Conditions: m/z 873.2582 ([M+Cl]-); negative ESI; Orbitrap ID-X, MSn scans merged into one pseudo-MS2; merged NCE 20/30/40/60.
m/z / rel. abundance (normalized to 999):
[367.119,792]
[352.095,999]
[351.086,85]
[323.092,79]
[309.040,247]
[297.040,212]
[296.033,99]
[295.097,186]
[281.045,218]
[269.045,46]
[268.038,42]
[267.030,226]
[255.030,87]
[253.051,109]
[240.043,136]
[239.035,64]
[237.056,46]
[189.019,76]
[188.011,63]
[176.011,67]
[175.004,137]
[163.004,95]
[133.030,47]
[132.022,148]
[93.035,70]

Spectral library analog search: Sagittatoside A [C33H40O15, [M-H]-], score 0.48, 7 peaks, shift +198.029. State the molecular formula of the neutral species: C39H50O20. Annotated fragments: 367.119 C21H19O6-; 93.035 C6H5O-. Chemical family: Phenylpropanoids and polyketides > Flavonoids. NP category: Shikimates and Phenylpropanoids > Flavonoids. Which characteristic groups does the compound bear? phenol; alcohol; methoxy; glycoside; benzene ring; prenyl. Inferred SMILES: COc1ccc(-c2oc3c(CC=C(C)C)c(OC4OC(CO)C(O)C(O)C4O)cc(O)c3c(=O)c2OC2OC(C)C(O)C(OC3OC(CO)C(O)C(O)C3O)C2O)cc1. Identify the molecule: Epimedin A1. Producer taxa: Vancouveria hexandra.
